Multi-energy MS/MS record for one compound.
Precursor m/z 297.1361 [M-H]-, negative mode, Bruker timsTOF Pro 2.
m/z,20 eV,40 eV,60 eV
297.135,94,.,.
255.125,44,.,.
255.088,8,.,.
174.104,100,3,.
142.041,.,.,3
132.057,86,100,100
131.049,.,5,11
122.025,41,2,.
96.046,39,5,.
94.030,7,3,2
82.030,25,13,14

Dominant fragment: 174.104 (C10H12N3-) at low energy, 132.057 (C7H6N3-) at high energy.
FRAGMENTS: 255.125 C14H15N4O-, 174.104 C10H12N3-, 132.057 C7H6N3-, 122.025 C6H4NO2-, 96.046 C5H6NO-, 82.030 C4H4NO-
FORMULA: C16H18N4O2
SMILES: Cc1cc(CC(=O)Nc2nc3ccccc3n2C(C)C)no1
NAME: 2-(5-methyl-1,2-oxazol-3-yl)-N-[1-(propan-2-yl)-1H-1,3-benzodiazol-2-yl]acetamide
